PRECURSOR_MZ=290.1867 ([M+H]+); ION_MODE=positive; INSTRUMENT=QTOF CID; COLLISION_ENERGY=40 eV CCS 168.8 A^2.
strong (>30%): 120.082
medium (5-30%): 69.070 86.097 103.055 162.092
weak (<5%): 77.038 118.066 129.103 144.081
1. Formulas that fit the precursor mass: C9H23N9S (-1.0 ppm), C16H23N3O2 (+1.4 ppm), C11H23F4N3O (+5.9 ppm), C9H20FN9O (+6.7 ppm); 9 CHNOPSFCl formulas within 10 ppm
2. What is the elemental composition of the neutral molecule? C16H23N3O2
3. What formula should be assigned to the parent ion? C16H24N3O2+
4. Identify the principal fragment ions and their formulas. 162.092 C10H12NO+; 120.082 C8H10N+; 69.070 C5H9+
5. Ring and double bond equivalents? 7
6. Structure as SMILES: CC(=O)Nc1cccc(C(C)NC(=O)NCC2CCC2)c1
